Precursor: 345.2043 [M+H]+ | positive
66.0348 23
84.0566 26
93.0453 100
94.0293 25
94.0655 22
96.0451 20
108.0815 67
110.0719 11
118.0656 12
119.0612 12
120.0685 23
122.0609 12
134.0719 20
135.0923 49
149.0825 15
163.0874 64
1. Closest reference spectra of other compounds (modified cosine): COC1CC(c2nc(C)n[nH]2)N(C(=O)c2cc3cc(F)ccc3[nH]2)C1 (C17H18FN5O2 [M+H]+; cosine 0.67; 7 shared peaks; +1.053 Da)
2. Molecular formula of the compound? C17H24N6O2
3. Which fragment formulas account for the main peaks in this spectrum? 163.0874 C9H11N2O+, 135.0923 C8H11N2+, 120.0685 C7H8N2+, 96.0451 C5H6NO+, 94.0293 C5H4NO+, 93.0453 C5H5N2+, 84.0566 C3H6N3+, 66.0348 C4H4N+
4. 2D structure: COC1CC(c2nc(C)n[nH]2)N(C(=O)c2cnc(C(C)C)nc2C)C1
5. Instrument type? Bruker timsTOF Pro 2
6. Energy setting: 60 eV
7. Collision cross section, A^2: 182.8
